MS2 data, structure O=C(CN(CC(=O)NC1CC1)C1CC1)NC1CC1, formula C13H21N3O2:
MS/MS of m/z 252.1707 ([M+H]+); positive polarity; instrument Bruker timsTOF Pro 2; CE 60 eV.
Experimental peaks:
67.0420 11 C4H5N+
68.0497 15 C4H6N+
70.0657 100 C4H8N+
80.0499 9 C5H6N+
81.0589 2 C5H7N+
82.0653 65 C5H8N+
96.0812 3 C6H10N+
98.0967 8 C6H12N+
109.0765 4 C6H9N2+
110.0955 2
